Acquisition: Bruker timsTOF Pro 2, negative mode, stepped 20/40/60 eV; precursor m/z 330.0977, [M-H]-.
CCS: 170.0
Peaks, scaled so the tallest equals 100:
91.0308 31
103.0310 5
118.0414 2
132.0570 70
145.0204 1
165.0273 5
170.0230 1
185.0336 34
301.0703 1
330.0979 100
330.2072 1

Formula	C16H12F3N5
Fragments	185.0336 C8H4F3N2-; 165.0273 C8H3F2N2-; 132.0570 C7H6N3-; 103.0310 C6H3N2-
Smiles	N#Cc1cc(C(F)(F)F)ccc1NCCc1nnc2ccccn12
